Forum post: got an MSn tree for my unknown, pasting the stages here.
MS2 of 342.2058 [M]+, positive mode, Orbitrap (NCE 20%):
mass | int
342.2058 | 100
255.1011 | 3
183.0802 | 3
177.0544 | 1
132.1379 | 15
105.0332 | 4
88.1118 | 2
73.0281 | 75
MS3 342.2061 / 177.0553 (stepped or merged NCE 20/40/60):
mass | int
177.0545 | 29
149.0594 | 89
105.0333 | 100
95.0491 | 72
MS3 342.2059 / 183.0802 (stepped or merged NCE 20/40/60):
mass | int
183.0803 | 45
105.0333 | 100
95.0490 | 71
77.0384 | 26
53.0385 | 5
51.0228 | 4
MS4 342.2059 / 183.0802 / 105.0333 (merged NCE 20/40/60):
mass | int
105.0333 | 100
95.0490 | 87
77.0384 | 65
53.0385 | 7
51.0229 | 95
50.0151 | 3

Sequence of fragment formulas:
C21H28NO3+, minus C11H19N gives C10H9O3+
C21H28NO3+, minus C8H17NO2 gives C13H11O+, minus C6H6 gives C7H5O+
Question: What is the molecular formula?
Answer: C21H28NO3+
Question: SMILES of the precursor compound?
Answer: CC[N+](C)(CC)CCOC(=O)C(O)(c1ccccc1)c1ccccc1
Question: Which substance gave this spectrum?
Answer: Methylbenactyzium
